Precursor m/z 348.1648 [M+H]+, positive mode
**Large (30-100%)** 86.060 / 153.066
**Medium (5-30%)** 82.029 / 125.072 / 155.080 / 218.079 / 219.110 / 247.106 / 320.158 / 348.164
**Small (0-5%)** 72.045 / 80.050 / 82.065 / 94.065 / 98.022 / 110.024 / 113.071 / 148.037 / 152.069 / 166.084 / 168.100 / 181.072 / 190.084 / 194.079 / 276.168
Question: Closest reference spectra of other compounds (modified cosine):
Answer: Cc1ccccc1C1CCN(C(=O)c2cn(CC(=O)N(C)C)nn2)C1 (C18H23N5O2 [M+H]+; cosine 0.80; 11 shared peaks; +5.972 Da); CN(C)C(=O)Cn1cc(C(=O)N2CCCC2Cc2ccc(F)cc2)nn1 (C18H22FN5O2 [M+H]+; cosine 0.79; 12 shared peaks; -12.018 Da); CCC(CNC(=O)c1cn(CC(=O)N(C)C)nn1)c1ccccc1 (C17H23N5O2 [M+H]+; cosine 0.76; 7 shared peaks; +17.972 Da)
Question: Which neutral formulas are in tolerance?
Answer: C14H20F3N5O2 (+1.8 ppm), C17H19F2N5O (+5.1 ppm), C16H21N5O4 (-5.3 ppm); 51 CHNOPSFCl formulas within 10 ppm
Question: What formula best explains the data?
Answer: C14H20F3N5O2
Question: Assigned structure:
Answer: CN(C)C(=O)Cn1cc(C(=O)N2CCCCCC2C(F)(F)F)nn1
Question: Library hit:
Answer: N,N-dimethyl-2-{4-[2-(trifluoromethyl)azepane-1-carbonyl]-1H-1,2,3-triazol-1-yl}acetamide
Question: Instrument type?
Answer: Bruker timsTOF Pro 2
Question: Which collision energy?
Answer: 20/40/60 eV combined
Question: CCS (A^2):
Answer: 176.7
